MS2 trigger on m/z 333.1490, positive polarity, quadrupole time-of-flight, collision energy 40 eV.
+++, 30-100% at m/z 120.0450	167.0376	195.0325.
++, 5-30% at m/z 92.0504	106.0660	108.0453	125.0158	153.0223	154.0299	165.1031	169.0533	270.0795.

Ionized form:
[M+H]+
Give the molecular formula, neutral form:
C17H21ClN4O
Q: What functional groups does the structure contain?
amide; tertiary amine; aniline nitrogen; benzene ring; pyridine; aryl chloride
Elucidated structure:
CN(C)Cc1ccc(C(=O)Nc2cccc(Cl)c2N(C)C)cn1
What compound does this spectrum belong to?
N-[3-chloro-2-(dimethylamino)phenyl]-6-[(dimethylamino)methyl]pyridine-3-carboxamide
